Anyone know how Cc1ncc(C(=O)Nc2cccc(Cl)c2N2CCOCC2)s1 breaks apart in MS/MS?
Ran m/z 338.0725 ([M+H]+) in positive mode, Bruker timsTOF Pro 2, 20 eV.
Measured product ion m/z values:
338.0728 100% [C15H17ClN3O2S+]
100.0221 77% [C4H6NS+]
126.0014 70% [C5H4NOS+]
239.0583 20% [C11H12ClN2O2+]
211.0635 8% [C10H12ClN2O+]
98.0063 4% [C4H4NS+]
320.0618 2% [C15H15ClN3OS+]
CCS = 178.7
